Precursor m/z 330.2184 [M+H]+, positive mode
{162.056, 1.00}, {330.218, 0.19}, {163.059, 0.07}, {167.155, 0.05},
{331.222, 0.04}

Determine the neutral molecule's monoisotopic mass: 329.2103. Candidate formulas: C12H27N9S (+0.3 ppm), C19H27N3O2 (+2.4 ppm), C16H31ClF3N (+4.3 ppm), C14H28ClN7 (+5.0 ppm); 20 CHNOPSFCl formulas within 10 ppm. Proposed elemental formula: C19H27N3O2. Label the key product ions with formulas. 167.155 C10H19N2+; 162.056 C9H8NO2+. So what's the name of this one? 3-methyl-6-({4-methyl-1,4-diazaspiro[5.5]undecan-1-yl}methyl)-2,3-dihydro-1,3-benzoxazol-2-one. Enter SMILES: CN1CCN(Cc2ccc3c(c2)oc(=O)n3C)C2(CCCCC2)C1. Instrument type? Bruker timsTOF Pro 2. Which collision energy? 20 eV. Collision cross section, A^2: 184.6.
